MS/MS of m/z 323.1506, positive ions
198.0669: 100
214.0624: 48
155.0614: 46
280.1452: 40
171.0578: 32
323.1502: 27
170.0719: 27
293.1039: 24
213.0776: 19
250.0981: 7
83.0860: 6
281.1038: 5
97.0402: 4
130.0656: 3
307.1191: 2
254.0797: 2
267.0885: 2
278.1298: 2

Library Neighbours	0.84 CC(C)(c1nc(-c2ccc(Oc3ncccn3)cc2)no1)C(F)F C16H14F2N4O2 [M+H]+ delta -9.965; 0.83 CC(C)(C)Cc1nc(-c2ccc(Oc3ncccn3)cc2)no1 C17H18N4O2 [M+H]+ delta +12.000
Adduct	[M+H]+
Candidate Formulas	C12H23ClF4N2O (-0.6 ppm), C18H18N4O2 (+1.1 ppm), C13H18F4N4O (+5.1 ppm), C14H24ClFN2O3 (-8.1 ppm); 39 CHNOPSFCl formulas within 10 ppm
Formula	C18H18N4O2
Precursor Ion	C18H19N4O2+
Fragments	293.1039 C16H13N4O2+, 281.1038 C15H13N4O2+, 213.0776 C11H9N4O+, 171.0578 C10H7N2O+, 155.0614 C10H7N2+, 97.0402 C4H5N2O+, 83.0860 C6H11+
Smiles	CC(C)(c1nc(-c2ccc(Oc3ncccn3)cc2)no1)C1CC1
Instrument	Bruker timsTOF Pro 2
Collision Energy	40 eV
Ccs	192.7
